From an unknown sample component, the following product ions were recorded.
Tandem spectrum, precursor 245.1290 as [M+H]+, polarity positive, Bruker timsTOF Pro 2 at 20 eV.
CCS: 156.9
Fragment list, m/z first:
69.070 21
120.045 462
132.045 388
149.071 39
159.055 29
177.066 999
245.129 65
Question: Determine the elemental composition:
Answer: C14H16N2O2
Question: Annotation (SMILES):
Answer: N#Cc1ccccc1OCC(=O)NC1CCCC1
